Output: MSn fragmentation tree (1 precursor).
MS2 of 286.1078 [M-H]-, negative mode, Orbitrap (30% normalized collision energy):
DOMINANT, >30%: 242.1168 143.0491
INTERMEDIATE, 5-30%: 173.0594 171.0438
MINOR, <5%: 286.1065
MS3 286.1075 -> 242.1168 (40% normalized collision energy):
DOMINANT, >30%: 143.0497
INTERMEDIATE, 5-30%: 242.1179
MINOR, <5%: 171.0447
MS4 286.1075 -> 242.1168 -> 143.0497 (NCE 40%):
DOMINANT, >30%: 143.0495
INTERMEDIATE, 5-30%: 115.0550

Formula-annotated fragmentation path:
C16H16NO4- -(CO2)-> C15H16NO2- -(C5H9NO)-> C10H7O-
{"formula": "C16H17NO4", "smiles": "CC(C)C(NC(=O)c1cc2ccccc2cc1O)C(=O)O"}
